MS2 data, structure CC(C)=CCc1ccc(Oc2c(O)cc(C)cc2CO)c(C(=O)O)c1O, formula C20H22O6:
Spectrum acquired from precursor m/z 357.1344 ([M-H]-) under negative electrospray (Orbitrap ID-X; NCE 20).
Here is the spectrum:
idx	m/z	Intensity	assignment
1	152.0475	2	C8H8O3-
2	153.0553	8	C8H9O3-
3	295.1321	9	C19H19O3-
4	313.1426	100	C19H21O4-
5	357.1321	37	C20H21O6-
